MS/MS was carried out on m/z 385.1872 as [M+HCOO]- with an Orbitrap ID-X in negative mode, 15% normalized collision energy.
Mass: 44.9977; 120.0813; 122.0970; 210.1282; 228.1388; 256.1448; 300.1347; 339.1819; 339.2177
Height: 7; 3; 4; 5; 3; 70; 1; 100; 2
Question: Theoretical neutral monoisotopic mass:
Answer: 340.1899
Question: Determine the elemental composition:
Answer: C19H24N4O2
Question: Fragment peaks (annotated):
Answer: 339.1819 C19H23N4O2-; 256.1448 C15H18N3O-
Question: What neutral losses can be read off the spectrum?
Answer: CH2O2 (formic acid from the adduct) to 339.1819
Question: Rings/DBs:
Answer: 10
Question: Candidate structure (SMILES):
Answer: O=C(NC1CC1)C(c1ccccc1)n1cc(C2(O)CCCCC2)nn1
